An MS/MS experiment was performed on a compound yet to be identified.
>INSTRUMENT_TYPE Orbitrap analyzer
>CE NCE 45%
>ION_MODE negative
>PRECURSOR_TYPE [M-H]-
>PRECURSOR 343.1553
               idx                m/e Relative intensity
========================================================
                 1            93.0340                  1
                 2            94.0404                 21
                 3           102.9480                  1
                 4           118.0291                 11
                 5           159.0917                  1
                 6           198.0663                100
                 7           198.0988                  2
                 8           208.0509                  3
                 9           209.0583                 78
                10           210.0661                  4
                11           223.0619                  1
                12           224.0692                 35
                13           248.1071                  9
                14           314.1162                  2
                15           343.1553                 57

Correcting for [M-H]-, the parent compound comes out at 343.1553 + 1.0073 = 344.1626 Da.
Candidates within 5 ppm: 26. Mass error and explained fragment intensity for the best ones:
C11H18F2N10O -2.1 ppm, 61%
C13H21F5N4O -2.8 ppm, 56%
C21H20N4O -3.3 ppm, 99%
C13H22ClFN8 -4.1 ppm, 95%
C15H24F4O4 +4.4 ppm, 69%
Going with C21H20N4O here - most fragments fit it, -3.3 ppm off, RDBE 14.
Identify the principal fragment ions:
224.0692 C12H8N4O-, loss of C9H11
210.0661 C12H8N3O-, loss of C9H11N
209.0583 C12H7N3O-, loss of C9H12N
Substructures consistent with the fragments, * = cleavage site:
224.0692 *Nc1c(-c2ccccc2O)nc2cnccn12
210.0661 *c1c(-c2ccccc2O)nc2cnccn12
209.0583 *c1c(-c2ccccc2O)nc2cnccn12
Spectrum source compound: N(c1c(C)cccc1CC)c1c(-c2ccccc2O)nc2cnccn12, C21H20N4O.
